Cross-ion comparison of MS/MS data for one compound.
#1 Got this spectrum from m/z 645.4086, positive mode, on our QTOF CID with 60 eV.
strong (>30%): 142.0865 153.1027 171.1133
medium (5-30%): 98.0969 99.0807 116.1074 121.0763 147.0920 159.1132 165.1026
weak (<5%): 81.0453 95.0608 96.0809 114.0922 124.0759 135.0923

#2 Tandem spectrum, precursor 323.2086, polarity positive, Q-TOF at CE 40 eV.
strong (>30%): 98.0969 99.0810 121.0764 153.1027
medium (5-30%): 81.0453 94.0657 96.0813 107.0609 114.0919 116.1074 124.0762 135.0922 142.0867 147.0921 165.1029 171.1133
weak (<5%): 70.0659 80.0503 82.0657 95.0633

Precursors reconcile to 322.2007 from 645.4086 as [2M+H]+, 322.2013 from 323.2086 as [M+H]+.
What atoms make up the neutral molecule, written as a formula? C16H26N4O3. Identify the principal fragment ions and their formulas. from the [2M+H]+ precursor, 171.1133 C8H15N2O2+, 153.1027 C8H13N2O+, 142.0865 C7H12NO2+, 116.1074 C6H14NO+, 98.0969 C6H12N+. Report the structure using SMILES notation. CC1C(O)CCCN1C(=O)NCC1CCCOC1c1cn[nH]c1.
